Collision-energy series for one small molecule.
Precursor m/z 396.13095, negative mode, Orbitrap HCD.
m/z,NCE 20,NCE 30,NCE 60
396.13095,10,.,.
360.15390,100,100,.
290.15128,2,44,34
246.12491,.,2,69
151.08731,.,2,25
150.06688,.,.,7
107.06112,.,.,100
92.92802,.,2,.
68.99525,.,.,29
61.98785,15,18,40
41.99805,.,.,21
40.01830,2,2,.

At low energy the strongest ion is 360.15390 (C16H21F3N3O3-), but at high energy 107.06112 (C6H7N2-) outgrows it.
Adduct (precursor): [M+Cl]-
Write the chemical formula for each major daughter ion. 360.15390 C16H21F3N3O3-; 290.15128 C15H20N3O3-; 246.12491 C13H16N3O2-; 151.08731 C8H11N2O-; 107.06112 C6H7N2-; 68.99525 CF3-; 41.99805 CNO-
What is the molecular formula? C16H22F3N3O3
What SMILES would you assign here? CC1Cc2c(C(=O)NC3CCC(O)(C(F)(F)F)CC3)n[nH]c2C(C)O1
